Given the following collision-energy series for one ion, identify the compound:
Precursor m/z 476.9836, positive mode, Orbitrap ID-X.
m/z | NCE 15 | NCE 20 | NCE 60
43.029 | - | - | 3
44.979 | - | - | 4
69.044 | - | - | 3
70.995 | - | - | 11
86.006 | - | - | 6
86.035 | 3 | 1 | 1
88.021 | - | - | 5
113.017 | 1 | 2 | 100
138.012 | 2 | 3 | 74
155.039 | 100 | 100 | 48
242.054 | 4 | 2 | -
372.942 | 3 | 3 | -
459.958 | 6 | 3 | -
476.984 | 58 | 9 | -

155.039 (C5H7N4S+) is most intense at low collision energy but is overtaken by 113.017 (C4H5N2S+) at high collision energy.
{"adduct": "[M+H]+", "fragments": "155.039 C5H7N4S+; 138.012 C5H4N3S+; 113.017 C4H5N2S+; 70.995 C3H3S+", "formula": "C14H17BrN6O2S3", "smiles": "NC(N)=Nc1nc(CSCCN=CNS(=O)(=O)c2ccc(Br)cc2)cs1", "name": "Ebrotidine"}
